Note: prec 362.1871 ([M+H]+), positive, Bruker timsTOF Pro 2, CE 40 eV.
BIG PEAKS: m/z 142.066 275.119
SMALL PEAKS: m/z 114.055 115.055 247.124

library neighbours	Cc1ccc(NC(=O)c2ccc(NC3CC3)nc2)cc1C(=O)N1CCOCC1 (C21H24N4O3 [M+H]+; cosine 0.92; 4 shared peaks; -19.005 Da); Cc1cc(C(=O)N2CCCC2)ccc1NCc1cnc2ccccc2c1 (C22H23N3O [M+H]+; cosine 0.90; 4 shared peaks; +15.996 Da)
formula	C22H23N3O2
neutral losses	C4H9NO (morpholine) to 275.119
smiles	N1(C(=O)c2ccc(NCc3cnc4ccccc4c3)c(C)c2)CCOCC1
